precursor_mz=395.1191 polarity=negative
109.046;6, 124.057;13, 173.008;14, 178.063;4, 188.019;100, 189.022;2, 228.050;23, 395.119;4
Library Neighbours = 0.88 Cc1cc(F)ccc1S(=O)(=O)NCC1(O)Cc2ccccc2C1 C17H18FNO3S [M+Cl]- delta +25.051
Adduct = [M-H]-
Formula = C17H21FN4O4S
Smiles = Cc1ccc(F)cc1S(=O)(=O)NC1CCN(c2cc(=O)n(C)c(=O)n2C)C1
Instrument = Bruker timsTOF Pro 2
Collision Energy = 40 eV
Ccs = 190.1
